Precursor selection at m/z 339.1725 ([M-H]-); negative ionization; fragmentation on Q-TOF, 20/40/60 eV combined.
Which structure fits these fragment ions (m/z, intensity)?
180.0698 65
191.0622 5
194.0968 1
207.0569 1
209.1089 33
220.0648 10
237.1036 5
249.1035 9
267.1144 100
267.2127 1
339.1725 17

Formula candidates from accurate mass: C17H31ClF2S (-1.6 ppm), C20H24N2O3 (+3.2 ppm), C14H26F2N2O5 (-3.5 ppm), C13H21FN8O2 (+7.7 ppm), C13H29FN4OS2 (+9.1 ppm); 40 CHNOPSFCl formulas within 10 ppm. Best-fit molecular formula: C20H24N2O3. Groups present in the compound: amide; alcohol; benzene ring; indole. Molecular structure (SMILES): CCn1c2ccccc2c2cc(NC(=O)C(O)C(C)(O)CC)ccc21. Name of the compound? N-(9-ethyl-9H-carbazol-3-yl)-2,3-dihydroxy-3-methylpentanamide.
